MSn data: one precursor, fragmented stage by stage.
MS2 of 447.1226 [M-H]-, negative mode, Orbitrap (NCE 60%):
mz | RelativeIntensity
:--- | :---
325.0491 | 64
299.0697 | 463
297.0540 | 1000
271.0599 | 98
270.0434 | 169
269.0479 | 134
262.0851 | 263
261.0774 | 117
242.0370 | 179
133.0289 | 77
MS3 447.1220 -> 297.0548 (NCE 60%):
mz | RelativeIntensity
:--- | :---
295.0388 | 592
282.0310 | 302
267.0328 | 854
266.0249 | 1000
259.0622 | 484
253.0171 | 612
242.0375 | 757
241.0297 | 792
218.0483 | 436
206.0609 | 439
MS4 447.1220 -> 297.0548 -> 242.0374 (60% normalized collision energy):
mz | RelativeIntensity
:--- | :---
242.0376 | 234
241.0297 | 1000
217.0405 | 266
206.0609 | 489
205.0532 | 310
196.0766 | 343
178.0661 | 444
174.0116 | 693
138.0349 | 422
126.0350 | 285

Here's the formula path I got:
C24H20ClN4O3- -(C9H10O2)-> C15H10ClN4O-
- Predicted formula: C24H21ClN4O3
- Structure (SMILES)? COc1ccccc1CC(=O)N1CCc2c(nc3cc(-c4ccccc4Cl)[nH]n3c2=O)C1
